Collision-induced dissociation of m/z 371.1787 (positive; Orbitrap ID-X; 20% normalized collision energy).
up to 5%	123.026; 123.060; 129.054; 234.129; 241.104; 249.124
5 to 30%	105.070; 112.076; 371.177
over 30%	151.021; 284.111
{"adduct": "[M+H]+", "neutral_mass": "370.1715", "formula": "C21H26N2O2S", "fragments": "284.111 C17H18NOS+; 151.021 C8H7OS+; 105.070 C8H9+", "smiles": "C1CN(C(CNC(=O)c2sccc2C2CC2)c2cccc(C)c2)CCO1"}
